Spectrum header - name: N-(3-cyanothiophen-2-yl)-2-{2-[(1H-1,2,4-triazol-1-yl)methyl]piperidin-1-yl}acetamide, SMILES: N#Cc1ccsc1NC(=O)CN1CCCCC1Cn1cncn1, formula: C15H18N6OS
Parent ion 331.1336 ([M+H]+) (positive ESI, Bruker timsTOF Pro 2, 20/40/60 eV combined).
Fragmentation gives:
strong (>30%): 262.1023 179.1298 110.0972
medium (5-30%): 139.1002 331.1344 137.0175 82.0664
weak (<5%): 81.0708 208.0548 96.0818 79.0554 234.1071
